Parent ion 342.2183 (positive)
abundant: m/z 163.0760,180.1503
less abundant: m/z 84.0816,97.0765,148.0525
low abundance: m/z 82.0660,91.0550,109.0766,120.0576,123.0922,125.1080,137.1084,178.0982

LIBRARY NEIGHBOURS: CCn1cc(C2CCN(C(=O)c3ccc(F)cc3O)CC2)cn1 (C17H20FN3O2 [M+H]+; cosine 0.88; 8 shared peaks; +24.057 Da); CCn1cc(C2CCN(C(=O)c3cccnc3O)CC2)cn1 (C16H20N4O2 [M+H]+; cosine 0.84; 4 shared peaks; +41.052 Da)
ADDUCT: [M+H]+
CANDIDATE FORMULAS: C11H29FN7O2P (+1.7 ppm), C20H27N3O2 (+2.0 ppm), C16H23N9 (+9.9 ppm); 30 CHNOPSFCl formulas within 10 ppm
FORMULA: C20H27N3O2
FRAGMENTS: 180.1503 C10H18N3+; 163.0760 C10H11O2+; 84.0816 C5H10N+
SMILES: CCn1cc(C2CCN(C(=O)c3ccc(C(C)C)cc3O)CC2)cn1
INSTRUMENT: Bruker timsTOF Pro 2
COLLISION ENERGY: 40 eV
CCS: 188.8
